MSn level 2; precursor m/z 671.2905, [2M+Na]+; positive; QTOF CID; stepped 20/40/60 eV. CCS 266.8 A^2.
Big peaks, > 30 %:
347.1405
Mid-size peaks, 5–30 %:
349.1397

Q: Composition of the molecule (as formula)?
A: C16H24N2O3S
Q: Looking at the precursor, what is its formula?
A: C32H48N4NaO6S2+
